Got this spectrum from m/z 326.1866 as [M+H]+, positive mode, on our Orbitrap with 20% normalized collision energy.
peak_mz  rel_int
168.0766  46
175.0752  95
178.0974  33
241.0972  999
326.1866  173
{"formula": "C19H23N3O2", "smiles": "CCN(CCNC(=O)c1ccc(-c2ccccc2)[nH]c1=O)C1CC1"}
